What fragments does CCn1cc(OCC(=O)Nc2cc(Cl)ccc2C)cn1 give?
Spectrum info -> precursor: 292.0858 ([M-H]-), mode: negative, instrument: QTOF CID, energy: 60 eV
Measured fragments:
# over 30%
82.017 144.046 [C9H6NO-] 145.054 180.022 [C9H7ClNO-]
# 5 to 30%
111.055 [C5H7N2O-] 130.030 [C8H4NO-] 140.026 [C7H7ClN-] 166.007 [C8H5ClNO-]
